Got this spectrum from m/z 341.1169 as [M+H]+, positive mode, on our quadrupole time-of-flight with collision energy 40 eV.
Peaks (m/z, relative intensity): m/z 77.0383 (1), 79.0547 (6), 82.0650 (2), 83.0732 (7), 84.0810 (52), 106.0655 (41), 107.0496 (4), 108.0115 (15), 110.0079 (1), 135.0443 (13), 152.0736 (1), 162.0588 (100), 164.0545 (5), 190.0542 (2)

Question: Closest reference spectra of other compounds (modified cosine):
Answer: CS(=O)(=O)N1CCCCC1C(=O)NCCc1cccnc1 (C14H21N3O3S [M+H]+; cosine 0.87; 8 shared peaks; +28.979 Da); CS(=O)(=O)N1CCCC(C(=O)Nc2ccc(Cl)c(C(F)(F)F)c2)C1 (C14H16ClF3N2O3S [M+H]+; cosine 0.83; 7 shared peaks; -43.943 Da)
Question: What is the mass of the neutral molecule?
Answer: 340.1093
Question: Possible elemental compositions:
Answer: C15H20N2O5S (+1.0 ppm), C9H21N6O4PS (+4.0 ppm), C11H20N2O10 (-6.4 ppm); 83 CHNOPSFCl formulas within 10 ppm
Question: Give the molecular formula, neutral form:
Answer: C15H20N2O5S
Question: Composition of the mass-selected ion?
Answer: C15H21N2O5S+
Question: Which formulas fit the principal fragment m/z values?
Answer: 162.0588 C6H12NO2S+; 106.0655 C7H8N+; 84.0810 C5H10N+
Question: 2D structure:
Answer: CS(=O)(=O)N1CCCC(C(=O)NC(C(=O)O)c2ccccc2)C1
